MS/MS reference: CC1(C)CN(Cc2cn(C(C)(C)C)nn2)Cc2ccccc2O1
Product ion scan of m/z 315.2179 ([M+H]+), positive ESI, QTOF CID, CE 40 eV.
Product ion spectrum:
strong (>30%): 190.123 [C12H16NO+] 153.114 [C7H13N4+] 108.081 [C7H10N+] 84.081 [C5H10N+] 107.050 [C7H7O+] 125.108 83.061 110.084
CCS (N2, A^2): 180.1
